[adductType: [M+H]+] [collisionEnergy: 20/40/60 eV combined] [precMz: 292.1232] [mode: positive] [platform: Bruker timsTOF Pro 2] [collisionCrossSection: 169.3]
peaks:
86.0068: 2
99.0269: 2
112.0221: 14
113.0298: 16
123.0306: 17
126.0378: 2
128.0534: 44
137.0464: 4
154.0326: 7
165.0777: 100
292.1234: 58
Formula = C13H17N5OS
Precursor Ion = C13H18N5OS+
Smiles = CC(C)c1ncsc1C(=O)Nc1nnc2n1CCCC2
